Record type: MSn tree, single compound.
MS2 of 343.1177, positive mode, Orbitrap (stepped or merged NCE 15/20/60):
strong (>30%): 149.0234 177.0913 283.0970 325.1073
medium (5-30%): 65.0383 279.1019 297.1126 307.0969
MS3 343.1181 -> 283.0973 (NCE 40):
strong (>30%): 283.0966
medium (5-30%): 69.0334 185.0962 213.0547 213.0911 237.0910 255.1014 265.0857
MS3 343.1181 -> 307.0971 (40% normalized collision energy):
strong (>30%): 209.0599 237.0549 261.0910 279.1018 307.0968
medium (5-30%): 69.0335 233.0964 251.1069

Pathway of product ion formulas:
C19H19O6+ -(C2H4O2)-> C17H15O4+
C19H19O6+ -(H4O2)-> C19H15O4+
How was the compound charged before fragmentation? [M+H]+. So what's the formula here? C19H18O6. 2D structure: CC1CC(=O)C2=C(C1)C1OC1C1(O)C2C(=O)c2cccc(O)c2C1O.
